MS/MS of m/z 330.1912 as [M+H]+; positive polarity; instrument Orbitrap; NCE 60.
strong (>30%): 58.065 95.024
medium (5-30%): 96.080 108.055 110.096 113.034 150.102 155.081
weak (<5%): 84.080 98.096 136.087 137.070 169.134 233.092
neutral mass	329.1852
diagnostic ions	84.080 = tetrahydropyridinium (piperidine type)
formula	C17H23N5O2
rdbe	9
groups	amide, tertiary amine, pyridine, piperidine
smiles	CC(=O)NCC1CCCN(Cc2noc(-c3cncc(C)c3)n2)C1
